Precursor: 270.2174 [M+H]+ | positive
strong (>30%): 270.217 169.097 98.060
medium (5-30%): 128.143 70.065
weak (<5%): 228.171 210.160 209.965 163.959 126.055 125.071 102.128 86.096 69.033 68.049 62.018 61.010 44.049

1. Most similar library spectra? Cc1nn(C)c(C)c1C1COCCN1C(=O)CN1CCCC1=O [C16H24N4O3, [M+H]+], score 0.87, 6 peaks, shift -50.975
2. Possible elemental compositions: C14H27N3O2 (-0.8 ppm), C7H24FN9O (+5.0 ppm)
3. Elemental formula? C14H27N3O2
4. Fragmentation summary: 169.097 C8H13N2O2+; 98.060 C5H8NO+; 70.065 C4H8N+
5. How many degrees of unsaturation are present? 3
6. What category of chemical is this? Organic acids and derivatives > Carboxylic acids and derivatives > Amino acids, peptides, and analogues
7. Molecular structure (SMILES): O=C1CCCN1CC(=O)NCCN(C(C)C)C(C)C
8. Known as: pramiracetam
9. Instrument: Orbitrap ID-X
10. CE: NCE 20/30/60 merged
